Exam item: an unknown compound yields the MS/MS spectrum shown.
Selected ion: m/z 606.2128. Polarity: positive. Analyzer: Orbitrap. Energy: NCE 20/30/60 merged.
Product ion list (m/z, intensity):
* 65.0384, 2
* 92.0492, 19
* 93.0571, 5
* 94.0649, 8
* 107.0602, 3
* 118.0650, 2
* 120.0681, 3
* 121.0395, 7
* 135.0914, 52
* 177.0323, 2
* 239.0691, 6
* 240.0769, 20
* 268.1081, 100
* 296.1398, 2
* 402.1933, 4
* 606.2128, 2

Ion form [M+H]+; neutral M computed as 606.2128 - 1.0073 = 605.2055.
Elemental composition C32H27F4N5O3 (+0.9 ppm, RDBE 20), picked from 340 formulas within 5 ppm.
Peak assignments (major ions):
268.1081 C15H14N3O2+, loss of C17H14F4N2O
240.0769 C13H10N3O2+, loss of C19H18F4N2O
135.0914 C8H11N2+, loss of C24H17F4N3O3
94.0649 C6H8N+, loss of C26H20F4N4O3
92.0492 C6H6N+, loss of C26H22F4N4O3
It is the C32H27F4N5O3 compound drawn as CCOc1ccc(-n2c(C(C)N(Cc3cccnc3)C(=O)Cc3ccc(F)c(C(F)(F)F)c3)nc3ncccc3c2=O)cc1.
